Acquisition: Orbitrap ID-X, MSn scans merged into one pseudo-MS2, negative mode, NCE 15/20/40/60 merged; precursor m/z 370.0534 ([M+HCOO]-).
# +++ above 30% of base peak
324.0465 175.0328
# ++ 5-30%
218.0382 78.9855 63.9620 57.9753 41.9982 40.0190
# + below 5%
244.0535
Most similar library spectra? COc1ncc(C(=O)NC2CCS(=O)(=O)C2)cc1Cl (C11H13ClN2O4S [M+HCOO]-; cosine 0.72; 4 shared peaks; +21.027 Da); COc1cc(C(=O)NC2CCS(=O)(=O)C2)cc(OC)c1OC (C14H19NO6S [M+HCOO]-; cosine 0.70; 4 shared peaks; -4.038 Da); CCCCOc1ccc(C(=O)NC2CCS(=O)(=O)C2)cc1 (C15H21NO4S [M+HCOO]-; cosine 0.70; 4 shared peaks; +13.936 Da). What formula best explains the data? C13H15N3O3S2. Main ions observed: 175.0328 C9H7N2S-; 78.9855 CH3O2S-; 63.9620 O2S-; 57.9753 CNS-; 41.9982 CNO-; 40.0190 C2H2N-. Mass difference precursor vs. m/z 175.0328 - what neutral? C5H9NO5S. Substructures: sulfone; urea; benzene ring. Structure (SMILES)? CS(=O)(=O)CCNC(=O)Nc1cc(-c2ccccc2)ns1.
